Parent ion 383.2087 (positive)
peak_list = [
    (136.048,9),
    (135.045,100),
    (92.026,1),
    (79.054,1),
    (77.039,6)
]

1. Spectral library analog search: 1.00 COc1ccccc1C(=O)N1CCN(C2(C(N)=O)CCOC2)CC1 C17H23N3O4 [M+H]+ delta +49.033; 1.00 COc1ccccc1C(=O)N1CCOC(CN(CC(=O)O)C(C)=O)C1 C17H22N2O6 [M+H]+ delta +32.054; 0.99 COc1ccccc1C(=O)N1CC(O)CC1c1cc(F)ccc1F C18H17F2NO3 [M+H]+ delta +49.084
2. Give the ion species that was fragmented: [M+H]+
3. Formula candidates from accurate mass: C11H27FN10O2S (-2.3 ppm), C21H26N4O3 (+2.4 ppm), C17H32ClFN2O4 (-5.3 ppm); 61 CHNOPSFCl formulas within 10 ppm
4. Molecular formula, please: C21H26N4O3
5. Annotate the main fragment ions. 135.045 C8H7O2+, 77.039 C6H5+
6. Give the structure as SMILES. O(C)c1ccccc1C(=O)N1CCCC(N(Cc2cncnc2)C(C)=O)CC1
7. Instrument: Bruker timsTOF Pro 2
8. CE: 40 eV
9. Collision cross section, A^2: 190.1
